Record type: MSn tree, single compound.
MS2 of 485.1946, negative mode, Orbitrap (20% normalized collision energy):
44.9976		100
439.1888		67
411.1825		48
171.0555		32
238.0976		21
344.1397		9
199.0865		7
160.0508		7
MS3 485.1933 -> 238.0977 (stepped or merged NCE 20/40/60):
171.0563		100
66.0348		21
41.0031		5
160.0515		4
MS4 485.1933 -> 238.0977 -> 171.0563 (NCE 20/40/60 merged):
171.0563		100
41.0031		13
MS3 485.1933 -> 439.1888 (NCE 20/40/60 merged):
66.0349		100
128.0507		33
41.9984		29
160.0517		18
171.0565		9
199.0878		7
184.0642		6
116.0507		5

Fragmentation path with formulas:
C26H25N6O4- -(CH2O2)-> C25H23N6O2-
1. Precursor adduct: [M+HCOO]-
2. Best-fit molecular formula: C25H24N6O2
3. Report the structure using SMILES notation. COc1ccc2[nH]cc(CCNC(=O)c3nnn(Cc4ccccc4)c3-n3cccc3)c2c1
